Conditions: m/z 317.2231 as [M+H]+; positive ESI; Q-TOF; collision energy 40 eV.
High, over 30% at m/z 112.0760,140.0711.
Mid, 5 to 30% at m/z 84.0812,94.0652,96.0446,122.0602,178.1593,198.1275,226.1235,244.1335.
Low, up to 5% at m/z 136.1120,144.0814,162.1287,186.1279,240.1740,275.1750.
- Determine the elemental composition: C19H28N2O2
- RDB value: 7
- Report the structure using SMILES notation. CC(C)c1cccc(C(C)C)c1NC(=O)C1CCN(C)C(=O)C1
